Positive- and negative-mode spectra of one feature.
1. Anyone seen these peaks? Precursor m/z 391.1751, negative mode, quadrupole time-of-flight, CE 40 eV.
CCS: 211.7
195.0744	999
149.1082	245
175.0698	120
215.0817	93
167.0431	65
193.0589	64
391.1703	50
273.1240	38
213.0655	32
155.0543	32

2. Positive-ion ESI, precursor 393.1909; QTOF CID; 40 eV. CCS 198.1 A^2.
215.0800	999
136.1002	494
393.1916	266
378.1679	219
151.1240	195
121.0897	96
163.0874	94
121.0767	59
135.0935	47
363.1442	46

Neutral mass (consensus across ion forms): 392.1824 from 391.1751 as [M-H]-, 392.1836 from 393.1909 as [M+H]+
Q: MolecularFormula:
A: C20H23F3N4O
Q: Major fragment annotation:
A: from the [M-H]- precursor, 215.0817 C10H10F3N2-, 213.0655 C10H8F3N2-, 195.0744 C10H9F2N2-, 167.0431 C8H5F2N2-, 149.1082 C9H13N2-
Q: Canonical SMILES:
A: Cc1nc2c(c(C(F)(F)F)n1)CC(C(=O)Nc1cccc(N(C)C)c1C)CC2
